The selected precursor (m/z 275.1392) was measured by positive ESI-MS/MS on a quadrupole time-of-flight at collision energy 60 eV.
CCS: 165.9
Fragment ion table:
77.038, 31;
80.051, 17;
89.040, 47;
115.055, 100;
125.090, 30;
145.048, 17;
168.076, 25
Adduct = [M+H-CH3OH]+
Formula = C16H22N2O4
Smiles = CCC(NC(=O)C(=O)N1CCOCC1)c1ccc(OC)cc1
